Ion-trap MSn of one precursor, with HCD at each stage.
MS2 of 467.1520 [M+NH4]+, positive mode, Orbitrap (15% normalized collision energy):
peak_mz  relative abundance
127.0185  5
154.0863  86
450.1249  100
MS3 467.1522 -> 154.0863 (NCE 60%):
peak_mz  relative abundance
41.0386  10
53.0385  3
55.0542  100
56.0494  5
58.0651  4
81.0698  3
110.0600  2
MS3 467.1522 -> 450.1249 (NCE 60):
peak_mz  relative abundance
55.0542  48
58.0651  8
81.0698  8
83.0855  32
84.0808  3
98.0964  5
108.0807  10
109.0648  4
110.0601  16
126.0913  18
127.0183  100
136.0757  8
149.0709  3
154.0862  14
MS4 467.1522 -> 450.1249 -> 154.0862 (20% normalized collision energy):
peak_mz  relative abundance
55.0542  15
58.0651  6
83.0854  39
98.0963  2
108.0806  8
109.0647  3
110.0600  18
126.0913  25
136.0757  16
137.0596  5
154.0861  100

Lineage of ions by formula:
C21H28ClN4O4S+ -(C13H16ClN3O2S)-> C8H12NO2+
C21H28ClN4O4S+ -(H3N)-> C21H25ClN3O4S+ -(C13H13ClN2O2S)-> C8H12NO2+
FORMULA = C21H24ClN3O4S
SMILES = CCC1CC(C(=O)Nc2ccc(C)c(S(=O)(=O)Nc3ccc(Cl)cc3)c2)CC(=O)N1
